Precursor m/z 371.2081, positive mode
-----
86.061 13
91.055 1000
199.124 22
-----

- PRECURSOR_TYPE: [M+H]+
- Candidate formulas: C20H26N4O3 (+0.9 ppm), C15H35ClN4S2 (+4.5 ppm), C16H30N6S2 (+9.4 ppm); 56 CHNOPSFCl formulas within 10 ppm
- From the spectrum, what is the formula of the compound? C20H26N4O3
- 2D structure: CC(=O)N1CC(O)CC1C(=O)NCc1c(C)nn(Cc2ccccc2)c1C
- Instrument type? Bruker timsTOF Pro 2
- CE: 60 eV
- CCS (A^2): 187.1
